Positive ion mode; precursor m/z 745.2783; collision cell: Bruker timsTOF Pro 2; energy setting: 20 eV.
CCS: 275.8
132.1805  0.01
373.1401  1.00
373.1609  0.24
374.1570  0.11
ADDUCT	[2M+H]+
FORMULA	C19H21ClN4O2
